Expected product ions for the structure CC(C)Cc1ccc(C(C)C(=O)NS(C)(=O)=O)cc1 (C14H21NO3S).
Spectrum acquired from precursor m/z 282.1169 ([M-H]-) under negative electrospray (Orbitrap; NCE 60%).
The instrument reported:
# mz|norm. int.|ion
41.9982|100|CNO-
63.9620|12|O2S-
72.0087|3|
76.9699|6|CHO2S-
78.9729|4|HNO2S-
78.9855|6|CH3O2S-
93.9965|21|CH4NO2S-
